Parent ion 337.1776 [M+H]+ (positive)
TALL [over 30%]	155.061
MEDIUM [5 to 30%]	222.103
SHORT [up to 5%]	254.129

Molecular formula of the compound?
C18H20N6O
Determine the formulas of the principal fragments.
222.103 C14H12N3+, 155.061 C10H7N2+
Resolved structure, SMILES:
COC1CC(c2nncn2C)N(Cc2cn3ccccc3c2C#N)C1
Which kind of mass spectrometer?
Bruker timsTOF Pro 2
CE:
40 eV
Collision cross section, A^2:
178.9
